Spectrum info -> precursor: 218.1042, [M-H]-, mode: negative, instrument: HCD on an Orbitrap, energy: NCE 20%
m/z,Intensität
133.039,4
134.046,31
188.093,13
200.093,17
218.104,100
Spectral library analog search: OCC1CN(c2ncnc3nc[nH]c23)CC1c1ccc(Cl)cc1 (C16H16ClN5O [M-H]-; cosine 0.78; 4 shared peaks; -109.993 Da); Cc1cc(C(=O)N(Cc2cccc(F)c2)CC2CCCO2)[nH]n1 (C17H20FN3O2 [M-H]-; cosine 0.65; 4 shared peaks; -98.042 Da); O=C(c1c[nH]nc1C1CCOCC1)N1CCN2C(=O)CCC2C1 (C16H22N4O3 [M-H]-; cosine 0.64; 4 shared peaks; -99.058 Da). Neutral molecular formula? C10H13N5O. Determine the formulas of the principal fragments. 200.093 C10H10N5-, 188.093 C9H10N5-, 134.046 C5H4N5-, 133.039 C5H3N5-. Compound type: Imidazopyrimidines. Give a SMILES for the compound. CC(=CCNc1ncnc2nc[nH]c12)CO. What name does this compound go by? trans-Zeatin. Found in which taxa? Zea mays, Solanum lycopersicum, Arabidopsis thaliana, Agrobacterium tumefaciens, among others.
